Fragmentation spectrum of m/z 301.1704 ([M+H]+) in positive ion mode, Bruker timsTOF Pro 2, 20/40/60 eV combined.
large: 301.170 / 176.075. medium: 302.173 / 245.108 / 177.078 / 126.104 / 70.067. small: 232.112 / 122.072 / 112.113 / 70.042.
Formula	C13H24N4O2S
Smiles	CCCS(=O)(=O)N1CCCC1c1nncn1CC(C)C
